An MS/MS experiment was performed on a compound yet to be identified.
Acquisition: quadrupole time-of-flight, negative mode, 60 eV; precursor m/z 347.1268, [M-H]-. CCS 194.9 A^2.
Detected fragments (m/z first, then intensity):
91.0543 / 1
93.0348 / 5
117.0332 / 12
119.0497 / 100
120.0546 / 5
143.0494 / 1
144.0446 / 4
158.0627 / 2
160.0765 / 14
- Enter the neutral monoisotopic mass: 348.1335
- Write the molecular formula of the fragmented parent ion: C18H15N6O2-
- Annotate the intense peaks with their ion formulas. 160.0765 C10H10NO-, 119.0497 C8H7O-, 117.0332 C8H5O-
- What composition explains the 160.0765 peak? C10H10NO-
- Which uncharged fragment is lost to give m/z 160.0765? C8H5N5O
- Provide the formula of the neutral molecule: C18H16N6O2
- What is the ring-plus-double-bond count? 14
- What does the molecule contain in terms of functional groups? urea, benzene ring, furan, pyrazole, pyrimidine
- Please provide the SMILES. CC(NC(=O)Nc1cnn(-c2ncccn2)c1)c1cc2ccccc2o1
